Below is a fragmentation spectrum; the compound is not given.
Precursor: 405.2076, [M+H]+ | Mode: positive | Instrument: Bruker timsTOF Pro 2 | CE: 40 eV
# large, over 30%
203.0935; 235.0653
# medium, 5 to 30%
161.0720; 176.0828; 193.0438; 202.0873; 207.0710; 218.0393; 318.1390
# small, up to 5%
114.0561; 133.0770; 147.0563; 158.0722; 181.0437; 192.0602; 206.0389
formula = C19H28N6O2S
smiles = CC(C)(C)c1nsc(NCC2CCn3ncc(C(=O)N4CCOCC4)c3C2)n1
